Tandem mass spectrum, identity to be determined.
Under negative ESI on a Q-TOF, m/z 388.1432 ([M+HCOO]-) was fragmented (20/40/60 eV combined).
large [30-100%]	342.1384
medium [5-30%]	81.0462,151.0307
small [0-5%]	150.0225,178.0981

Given [M+HCOO]-, one obtains M = 388.1432 - 44.9982 = 343.1450 Da.
Of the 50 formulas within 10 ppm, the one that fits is C17H18FN5O2 (+1.6 ppm, RDBE 11).
Taking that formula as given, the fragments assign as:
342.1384 C17H17FN5O2-, loss of formic acid from the adduct (CH2O2)
81.0462 C4H5N2-, loss of C14H14FN3O4
Here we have N-[1-(4-fluoro-1,3-benzoxazol-2-yl)piperidin-4-yl]-1-methyl-1H-pyrazole-4-carboxamide, C17H18FN5O2, whose SMILES is Cn1cc(C(=O)NC2CCN(c3nc4c(F)cccc4o3)CC2)cn1.
